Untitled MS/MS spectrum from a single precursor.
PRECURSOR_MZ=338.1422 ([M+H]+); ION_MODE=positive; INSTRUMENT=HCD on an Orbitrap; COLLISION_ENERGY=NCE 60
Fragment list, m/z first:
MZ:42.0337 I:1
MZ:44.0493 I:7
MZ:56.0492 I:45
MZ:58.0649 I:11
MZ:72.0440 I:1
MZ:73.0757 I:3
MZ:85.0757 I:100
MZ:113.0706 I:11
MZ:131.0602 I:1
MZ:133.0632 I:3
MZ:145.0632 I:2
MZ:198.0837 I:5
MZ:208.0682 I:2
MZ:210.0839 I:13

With [M+H]+ as the ion type, we get M = 338.1422 - 1.0073 = 337.1349.
The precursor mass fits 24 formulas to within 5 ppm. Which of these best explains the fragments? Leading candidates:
C15H17F2N5O2 -0.3 ppm, 100%
C16H21FN3O2P -1.8 ppm, 100%
C18H16FN5O +3.1 ppm, 100%
Fragment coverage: C15H17F2N5O2 equals C18H16FN5O. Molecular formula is C15H17F2N5O2 (-0.3 ppm, RDBE 9).
Main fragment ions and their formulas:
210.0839 C10H10F2N3+, loss of C5H8N2O2
198.0837 C9H10F2N3+, loss of C6H8N2O2
113.0706 C5H9N2O+, loss of C10H9F2N3O
85.0757 C4H9N2+, loss of C11H9F2N3O2
73.0757 C3H9N2+, loss of C12H9F2N3O2
58.0649 C3H8N+, loss of C12H10F2N4O2
56.0492 C3H6N+, loss of C12H12F2N4O2
44.0493 C2H6N+, loss of C13H12F2N4O2
Hence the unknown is O=C1CN(CC(=O)Nc2nn(CC(F)F)c3ccccc23)CCN1, corresponding to C15H17F2N5O2.
